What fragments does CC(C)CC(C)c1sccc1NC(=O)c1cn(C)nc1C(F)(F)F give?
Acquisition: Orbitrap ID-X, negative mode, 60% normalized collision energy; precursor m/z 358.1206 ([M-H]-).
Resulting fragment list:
big peaks, > 30 %: [109.0203, 149.0328]
mid-size peaks, 5–30 %: [41.9981, 54.0345, 68.9954, 106.0032, 129.0266, 134.0094]
